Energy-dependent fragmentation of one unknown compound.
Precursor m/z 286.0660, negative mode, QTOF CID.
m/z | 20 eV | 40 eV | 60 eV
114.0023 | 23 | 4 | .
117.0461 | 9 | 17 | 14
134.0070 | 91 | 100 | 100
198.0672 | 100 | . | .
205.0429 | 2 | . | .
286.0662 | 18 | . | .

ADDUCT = [M-H]-
FORMULA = C14H13N3O2S
SMILES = c1(C)cc(NC(=O)C(C)Sc2ccc(C#N)cc2)on1
